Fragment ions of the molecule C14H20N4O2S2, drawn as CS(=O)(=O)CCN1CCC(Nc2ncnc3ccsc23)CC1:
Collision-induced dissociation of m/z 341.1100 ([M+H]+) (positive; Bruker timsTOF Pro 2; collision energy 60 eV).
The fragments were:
5–30 %: 135.001 [C6H3N2S+] / 78.985 [CH3O2S+] / 108.081 [C7H10N+] / 107.017 [C3H7O2S+] / 178.044 [C8H8N3S+] / 68.050 [C4H6N+] / 125.017 / 81.070 [C6H9+] / 80.050 [C5H6N+] / 151.033
> 30 %: 96.081 [C6H10N+] / 110.097 [C7H12N+] / 83.073 [C5H9N+] / 152.029 [C6H6N3S+] / 136.043 [C4H10NO2S+] / 82.065 [C5H8N+]
CCS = 171.7
